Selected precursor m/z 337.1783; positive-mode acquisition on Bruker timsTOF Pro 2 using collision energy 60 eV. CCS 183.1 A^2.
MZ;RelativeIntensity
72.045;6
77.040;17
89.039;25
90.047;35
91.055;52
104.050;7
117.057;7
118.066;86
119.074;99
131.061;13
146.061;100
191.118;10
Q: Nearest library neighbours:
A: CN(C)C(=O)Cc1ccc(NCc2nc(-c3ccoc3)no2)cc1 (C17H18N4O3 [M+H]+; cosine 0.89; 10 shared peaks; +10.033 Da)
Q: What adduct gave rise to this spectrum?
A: [M+H]+
Q: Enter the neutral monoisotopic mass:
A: 336.1699
Q: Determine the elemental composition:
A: C18H20N6O
Q: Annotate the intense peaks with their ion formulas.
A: 146.061 C9H8NO+; 131.061 C8H7N2+; 119.074 C8H9N+; 118.066 C8H8N+; 91.055 C7H7+; 90.047 C7H6+; 89.039 C7H5+; 77.040 C6H5+
Q: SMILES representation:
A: CN(C)C(=O)Cc1ccc(NCc2nnnn2-c2ccccc2)cc1
